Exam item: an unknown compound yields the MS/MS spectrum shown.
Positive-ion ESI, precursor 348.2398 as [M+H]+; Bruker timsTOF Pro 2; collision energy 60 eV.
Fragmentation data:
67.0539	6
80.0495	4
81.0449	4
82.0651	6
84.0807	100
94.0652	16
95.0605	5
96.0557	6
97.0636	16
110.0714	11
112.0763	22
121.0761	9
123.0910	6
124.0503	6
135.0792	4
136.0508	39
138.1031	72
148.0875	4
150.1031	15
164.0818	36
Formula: C18H29N5O2
Smiles: Cc1c(C2CC2)n[nH]c1NC(=O)C1CCCN(C(=O)NCC(C)C)C1
